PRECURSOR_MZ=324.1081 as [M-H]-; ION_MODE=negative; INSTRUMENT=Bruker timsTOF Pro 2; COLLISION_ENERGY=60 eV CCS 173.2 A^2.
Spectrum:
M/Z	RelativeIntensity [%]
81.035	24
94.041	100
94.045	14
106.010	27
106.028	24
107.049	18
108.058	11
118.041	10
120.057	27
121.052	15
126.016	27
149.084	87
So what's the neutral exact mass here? 325.1150. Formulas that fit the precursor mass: C14H14F3N5O (+1.0 ppm), C11H24ClN5S2 (-2.4 ppm), C11H15F4N5O2 (-2.5 ppm), C12H19N7S2 (+3.2 ppm), C11H20F5NO2S (+5.8 ppm); 48 CHNOPSFCl formulas within 10 ppm. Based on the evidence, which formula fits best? C14H14F3N5O. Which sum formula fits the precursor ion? C14H13F3N5O-. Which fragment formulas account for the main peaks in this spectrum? 149.084 C7H9N4-, 126.016 C6H2F2N-, 120.057 C6H6N3-, 106.010 C6HFN-, 94.041 C4H4N3-. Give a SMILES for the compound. O=C(c1ncccc1C(F)(F)F)N1CCCC(c2nnc[nH]2)C1. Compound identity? 2-[3-(4H-1,2,4-triazol-3-yl)piperidine-1-carbonyl]-3-(trifluoromethyl)pyridine.
